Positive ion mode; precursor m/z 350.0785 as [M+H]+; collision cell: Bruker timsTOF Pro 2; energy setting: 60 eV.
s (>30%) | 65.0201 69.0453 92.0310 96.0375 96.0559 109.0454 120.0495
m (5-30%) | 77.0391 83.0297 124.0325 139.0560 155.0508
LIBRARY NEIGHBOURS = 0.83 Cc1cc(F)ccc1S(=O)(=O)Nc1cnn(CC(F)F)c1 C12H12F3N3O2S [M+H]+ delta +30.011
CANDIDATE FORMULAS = C13H14F3N3O3S (+1.2 ppm), C9H13F2N9S2 (+2.5 ppm), C17H17FNO2PS (+3.0 ppm); 104 CHNOPSFCl formulas within 10 ppm
FORMULA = C13H14F3N3O3S
DIAGNOSTIC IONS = 77.0391 = phenyl
GROUPS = methoxy, sulfonamide, benzene ring, pyrazole, aryl fluoride
SMILES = COc1ccc(S(=O)(=O)Nc2cnn(CC(F)F)c2)c(C)c1F
